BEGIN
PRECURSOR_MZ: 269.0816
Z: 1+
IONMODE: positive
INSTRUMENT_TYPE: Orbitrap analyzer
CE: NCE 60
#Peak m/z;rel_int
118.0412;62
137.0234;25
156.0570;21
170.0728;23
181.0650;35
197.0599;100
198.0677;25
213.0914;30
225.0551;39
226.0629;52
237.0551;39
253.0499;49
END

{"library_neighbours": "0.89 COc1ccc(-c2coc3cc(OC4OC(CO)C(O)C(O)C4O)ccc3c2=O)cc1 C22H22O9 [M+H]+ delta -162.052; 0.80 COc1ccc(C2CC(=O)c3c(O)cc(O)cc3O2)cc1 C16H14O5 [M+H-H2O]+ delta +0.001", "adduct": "[M+H]+", "neutral_mass": "268.0736", "candidate_formulas": "C9H18ClN2O3P (-0.1 ppm), C9H12N6O2S (+0.3 ppm), C16H12O4 (+2.9 ppm); 14 CHNOPSFCl formulas within 5 ppm", "formula": "C16H12O4", "fragments": "253.0499 C15H9O4+, 237.0551 C15H9O3+, 226.0629 C14H10O3+, 225.0551 C14H9O3+, 118.0412 C8H6O+", "groups": "phenol; methoxy; benzene ring", "name": "formononetin", "smiles": "COc1ccc(-c2coc3cc(O)ccc3c2=O)cc1", "main_family": "Fabaceae"}
